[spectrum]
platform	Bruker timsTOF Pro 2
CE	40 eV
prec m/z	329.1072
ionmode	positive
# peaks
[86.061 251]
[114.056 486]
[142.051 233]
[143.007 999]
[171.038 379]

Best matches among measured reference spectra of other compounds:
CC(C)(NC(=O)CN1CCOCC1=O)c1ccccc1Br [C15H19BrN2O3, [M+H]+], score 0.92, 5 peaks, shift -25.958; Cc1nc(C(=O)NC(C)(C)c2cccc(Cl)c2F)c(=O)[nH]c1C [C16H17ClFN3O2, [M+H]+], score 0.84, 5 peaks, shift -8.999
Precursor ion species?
[M+H]+
Possible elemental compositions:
C11H11F3N8O (-2.6 ppm), C15H18ClFN2O3 (+2.8 ppm), C11H16F4N4OS (+5.6 ppm), C16H13FN4O3 (+8.4 ppm), C13H20N4O2S2 (-8.7 ppm); 72 CHNOPSFCl formulas within 10 ppm
Write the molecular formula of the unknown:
C15H18ClFN2O3
Annotate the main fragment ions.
171.038 C9H9ClF+, 114.056 C5H8NO2+, 86.061 C4H8NO+
Translate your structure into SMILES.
CC(C)(NC(=O)CN1CCOCC1=O)c1cccc(Cl)c1F
